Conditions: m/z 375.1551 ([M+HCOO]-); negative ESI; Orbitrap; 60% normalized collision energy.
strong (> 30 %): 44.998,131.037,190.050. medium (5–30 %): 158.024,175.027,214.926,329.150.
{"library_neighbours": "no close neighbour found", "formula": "C18H22N2O4", "fragments": "329.150 C18H21N2O4-; 190.050 C10H8NO3-; 175.027 C9H5NO3-; 158.024 C9H4NO2-; 131.037 C8H5NO-; 44.998 CHO2-", "neutral_losses": "CH2O2 (formic acid from the adduct) to 329.150", "rdbe": "9", "smiles": "COC(=O)c1cc2cc(NC(=O)CCC3CCNCC3)ccc2o1", "name": "methyl 5-[3-(piperidin-4-yl)propanamido]-1-benzofuran-2-carboxylate"}
